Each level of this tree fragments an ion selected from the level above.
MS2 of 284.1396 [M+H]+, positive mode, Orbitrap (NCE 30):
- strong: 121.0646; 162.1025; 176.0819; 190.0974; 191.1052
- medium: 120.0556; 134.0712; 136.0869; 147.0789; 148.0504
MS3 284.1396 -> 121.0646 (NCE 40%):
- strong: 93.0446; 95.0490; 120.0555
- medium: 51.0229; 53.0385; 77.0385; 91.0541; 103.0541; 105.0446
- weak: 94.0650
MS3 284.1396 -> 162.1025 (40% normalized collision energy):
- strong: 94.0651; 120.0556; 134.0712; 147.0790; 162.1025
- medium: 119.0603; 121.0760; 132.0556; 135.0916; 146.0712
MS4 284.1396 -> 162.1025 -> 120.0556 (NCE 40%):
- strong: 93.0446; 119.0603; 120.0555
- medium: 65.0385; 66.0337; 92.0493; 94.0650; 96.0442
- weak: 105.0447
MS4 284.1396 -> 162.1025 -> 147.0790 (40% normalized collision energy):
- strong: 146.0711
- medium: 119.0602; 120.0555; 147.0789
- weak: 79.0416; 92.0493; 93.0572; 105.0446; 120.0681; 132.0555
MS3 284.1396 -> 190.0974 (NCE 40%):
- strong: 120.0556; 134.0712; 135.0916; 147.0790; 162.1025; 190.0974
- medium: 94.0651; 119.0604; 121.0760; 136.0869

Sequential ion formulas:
C16H18N3O2+ -(C8H9N3O)-> C8H9O+
C16H18N3O2+ -(C7H6O2)-> C9H12N3+ -(C3H6)-> C6H6N3+
C16H18N3O2+ -(C7H6O2)-> C9H12N3+ -(CH3)-> C8H9N3+
C16H18N3O2+ -(C6H6O)-> C10H12N3O+
FORMULA	C16H17N3O2
SMILES	CC(Oc1ccccc1)C(=O)Nc1nccnc1C1CC1
